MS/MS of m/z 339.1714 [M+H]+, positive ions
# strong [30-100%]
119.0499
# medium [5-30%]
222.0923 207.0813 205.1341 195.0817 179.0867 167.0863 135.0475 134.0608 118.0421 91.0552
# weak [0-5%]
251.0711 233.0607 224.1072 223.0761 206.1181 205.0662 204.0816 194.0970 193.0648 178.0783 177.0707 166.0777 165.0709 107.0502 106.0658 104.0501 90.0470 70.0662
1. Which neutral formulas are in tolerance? C10H23FN8O2S (-2.2 ppm), C11H24FN6O3P (+2.9 ppm), C20H22N2O3 (+3.2 ppm), C15H28F2N2S2 (-6.1 ppm), C14H23N6O2P (+6.2 ppm); 44 CHNOPSFCl formulas within 10 ppm
2. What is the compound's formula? C20H22N2O3
3. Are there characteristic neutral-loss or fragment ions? 91.0552 = benzyl/tropylium
4. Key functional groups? carboxylic acid; amide; tertiary amine; benzene ring; pyrrolidine
5. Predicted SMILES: O=C(NC(C(=O)O)c1ccccc1)c1cccc(CN2CCCC2)c1
6. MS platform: Bruker timsTOF Pro 2
7. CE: 40 eV
8. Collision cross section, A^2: 193.9
